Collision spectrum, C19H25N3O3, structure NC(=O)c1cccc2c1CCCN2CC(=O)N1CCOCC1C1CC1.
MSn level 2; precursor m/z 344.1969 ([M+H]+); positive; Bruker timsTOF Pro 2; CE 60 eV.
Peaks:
91.055;0.10 C7H7+,116.050;0.08 C8H6N+,117.058;0.17 C8H7N+,118.066;0.42 C8H8N+,129.058;0.12 C9H7N+,130.066;0.37 C9H8N+,131.073;0.64 C9H9N+,143.073;0.13 C10H9N+,144.044;0.08 C9H6NO+,144.081;1.00 C10H10N+,146.097;0.65 C10H12N+,161.072;0.05 C9H9N2O+,172.076;0.40 C11H10NO+,187.087;0.22 C11H11N2O+,189.102;0.29 C11H13N2O+
